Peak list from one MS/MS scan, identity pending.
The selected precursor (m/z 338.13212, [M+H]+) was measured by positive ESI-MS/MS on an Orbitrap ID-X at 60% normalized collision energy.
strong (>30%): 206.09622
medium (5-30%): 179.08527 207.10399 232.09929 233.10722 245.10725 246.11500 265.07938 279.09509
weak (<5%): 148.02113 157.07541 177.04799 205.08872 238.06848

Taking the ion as [M+H]+, the neutral mass is 338.13212 - 1.0073 = 337.1248 Da.
Formula: C19H19N3OS, -0.1 ppm, RDBE 12 (one of 28 candidates at 5 ppm).
Going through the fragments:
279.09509 C17H15N2S+, loss of C2H5NO
265.07938 C16H13N2S+, loss of C3H7NO
233.10722 C16H13N2+, loss of C3H7NOS
232.09929 C16H12N2+, loss of C3H8NOS
157.07541 C10H9N2+, loss of C9H11NOS
Give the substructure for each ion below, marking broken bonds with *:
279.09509 *CSc1ncc(-c2ccccc2)n1-c1ccccc1C
265.07938 *Sc1ncc(-c2ccccc2)n1-c1ccccc1C
233.10722 *c1ncc(-c2ccccc2)n1-c1ccccc1C
232.09929 *c1ncc(-c2ccccc2)n1-c1ccccc1C
Identified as CNC(=O)CSc1ncc(-c2ccccc2)n1-c1ccccc1C (molecular formula C19H19N3OS).
